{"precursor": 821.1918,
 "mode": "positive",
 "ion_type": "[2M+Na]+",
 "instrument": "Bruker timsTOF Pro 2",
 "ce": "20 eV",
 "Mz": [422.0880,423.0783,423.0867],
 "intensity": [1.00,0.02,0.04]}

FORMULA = C18H17N5O4S
